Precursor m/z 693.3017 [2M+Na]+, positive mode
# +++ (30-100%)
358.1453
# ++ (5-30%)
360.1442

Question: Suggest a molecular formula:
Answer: C18H25NO3S
Question: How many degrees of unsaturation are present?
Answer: 7
Question: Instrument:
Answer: Bruker timsTOF Pro 2
Question: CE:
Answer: 40 eV
Question: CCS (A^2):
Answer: 262.1
